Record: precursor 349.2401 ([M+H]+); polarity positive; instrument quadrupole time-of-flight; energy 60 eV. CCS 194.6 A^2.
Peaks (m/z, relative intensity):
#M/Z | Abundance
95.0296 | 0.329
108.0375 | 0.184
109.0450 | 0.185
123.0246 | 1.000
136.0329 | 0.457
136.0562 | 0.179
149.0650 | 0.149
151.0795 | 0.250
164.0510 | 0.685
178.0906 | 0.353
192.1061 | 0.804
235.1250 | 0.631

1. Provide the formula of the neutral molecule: C19H29FN4O
2. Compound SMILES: C1CN(CC)CCN1c1ccc(C(=O)N2CCCCC2CN)cc1F
